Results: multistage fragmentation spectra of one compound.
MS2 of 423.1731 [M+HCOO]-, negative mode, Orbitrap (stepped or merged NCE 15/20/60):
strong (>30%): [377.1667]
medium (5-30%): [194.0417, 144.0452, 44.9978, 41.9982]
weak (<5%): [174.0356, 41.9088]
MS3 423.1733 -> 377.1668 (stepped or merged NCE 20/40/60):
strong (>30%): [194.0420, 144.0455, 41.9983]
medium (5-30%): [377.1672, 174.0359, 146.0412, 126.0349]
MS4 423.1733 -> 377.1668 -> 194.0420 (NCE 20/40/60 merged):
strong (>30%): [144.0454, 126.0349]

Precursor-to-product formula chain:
C21H25F2N2O5- -(CH2O2)-> C20H23F2N2O3- -(C10H17NO2)-> C10H6F2NO-
- Molecular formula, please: C20H24F2N2O3
- Chemical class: Quinolines and derivatives / Quinoline carboxamides
- Propose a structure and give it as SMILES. CC(C)(O)C1CCC(NC(=O)c2cnc3cc(OC(F)F)ccc3c2)CC1
- Exam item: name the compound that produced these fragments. HPGDS inhibitor 2
